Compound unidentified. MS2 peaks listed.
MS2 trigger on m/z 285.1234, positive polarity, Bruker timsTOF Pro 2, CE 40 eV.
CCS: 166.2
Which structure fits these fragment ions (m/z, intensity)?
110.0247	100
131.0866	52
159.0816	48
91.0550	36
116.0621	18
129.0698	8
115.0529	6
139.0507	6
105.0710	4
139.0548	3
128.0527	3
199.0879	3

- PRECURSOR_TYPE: [M+H-H2O]+
- What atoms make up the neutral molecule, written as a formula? C16H18N2O4
- Which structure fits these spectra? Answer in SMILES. Cc1ccccc1CC(CNC(=O)c1ncoc1C)C(=O)O
